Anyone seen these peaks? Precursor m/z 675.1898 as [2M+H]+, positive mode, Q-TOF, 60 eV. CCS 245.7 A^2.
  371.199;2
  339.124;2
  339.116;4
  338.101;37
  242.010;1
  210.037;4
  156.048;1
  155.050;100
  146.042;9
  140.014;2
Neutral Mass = 337.0926
Formula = C17H14F3NO3
Fragments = 210.037 C7H7F3NO3+
Smiles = O=C(c1ccc2ccccc2c1)N1CCC(C(=O)O)(C(F)(F)F)C1
